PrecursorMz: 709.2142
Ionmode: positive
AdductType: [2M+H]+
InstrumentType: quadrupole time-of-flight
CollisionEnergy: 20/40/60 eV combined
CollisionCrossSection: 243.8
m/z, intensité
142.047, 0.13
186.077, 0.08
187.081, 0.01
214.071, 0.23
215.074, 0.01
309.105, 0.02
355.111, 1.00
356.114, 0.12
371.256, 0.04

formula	C16H16F2N2O5
smiles	O=C(O)C1CN(C(=O)C2CC(=O)N(c3cc(F)cc(F)c3)C2)CCO1
